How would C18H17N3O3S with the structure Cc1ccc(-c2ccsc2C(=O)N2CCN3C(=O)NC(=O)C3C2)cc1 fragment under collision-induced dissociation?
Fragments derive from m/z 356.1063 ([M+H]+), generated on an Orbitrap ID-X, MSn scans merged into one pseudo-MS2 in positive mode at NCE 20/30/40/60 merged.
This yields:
- 44.9794: 25
- 69.0447: 4 (C3H5N2+)
- 77.0386: 3 (C6H5+)
- 95.0491: 2
- 102.0464: 3
- 127.0543: 3
- 128.0620: 38
- 129.0699: 68
- 145.0648: 7
- 155.0603: 3
- 158.0185: 19 (C10H6S+)
- 171.0264: 10 (C11H7S+)
- 172.0343: 6 (C11H8S+)
- 173.0421: 67 (C11H9S+)
- 186.0135: 2 (C11H6OS+)
- 200.0667: 6
- 201.0369: 100 (C12H9OS+)
- 356.1065: 6 (C18H18N3O3S+)
